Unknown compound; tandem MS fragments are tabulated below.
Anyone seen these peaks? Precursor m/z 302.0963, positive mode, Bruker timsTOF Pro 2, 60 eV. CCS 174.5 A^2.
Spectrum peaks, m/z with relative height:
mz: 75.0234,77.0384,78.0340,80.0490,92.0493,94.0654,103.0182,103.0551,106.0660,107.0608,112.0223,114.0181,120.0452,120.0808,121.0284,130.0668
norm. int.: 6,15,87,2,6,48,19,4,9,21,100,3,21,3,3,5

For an [M+H]+ ion, the uncharged species has mass 302.0963 - 1.0073 = 301.0890 Da.
Elemental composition C15H15N3O2S (+1.7 ppm, RDBE 10), picked from 45 formulas within 10 ppm.
Reading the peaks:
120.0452 C7H6NO+, loss of C8H10N2OS
112.0223 C5H6NS+, loss of C10H10N2O2
107.0608 C6H7N2+, loss of C9H9NO2S
103.0182 C7H3O+, loss of C8H13N3OS
94.0654 C6H8N+, loss of C9H8N2O2S
78.0340 C5H4N+, loss of C10H12N2O2S
77.0384 C6H5+, loss of C9H11N3O2S; phenyl
Record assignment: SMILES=NC(=O)c1ccc(NC(=O)CCSc2ccccn2)cc1; formula=C15H15N3O2S
